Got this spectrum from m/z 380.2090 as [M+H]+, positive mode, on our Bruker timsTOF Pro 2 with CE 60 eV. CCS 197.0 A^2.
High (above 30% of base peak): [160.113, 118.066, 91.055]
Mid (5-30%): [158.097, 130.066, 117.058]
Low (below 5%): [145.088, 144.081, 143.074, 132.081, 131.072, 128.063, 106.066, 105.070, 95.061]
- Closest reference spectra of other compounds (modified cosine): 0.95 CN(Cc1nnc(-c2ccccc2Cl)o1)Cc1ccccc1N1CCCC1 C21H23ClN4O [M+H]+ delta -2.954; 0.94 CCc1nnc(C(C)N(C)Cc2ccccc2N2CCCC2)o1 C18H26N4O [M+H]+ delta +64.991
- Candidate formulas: C21H25N5O2 (+2.4 ppm), C13H30ClN9S (-4.3 ppm), C18H31F2NO3S (+6.5 ppm), C14H30N5O5P (+8.6 ppm), C13H26FN7O5 (+10.0 ppm); 43 CHNOPSFCl formulas within 10 ppm
- Write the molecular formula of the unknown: C21H25N5O2
- Canonical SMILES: Cc1cnn(Cc2cc(C(=O)N(C)Cc3ccccc3N3CCCC3)no2)c1
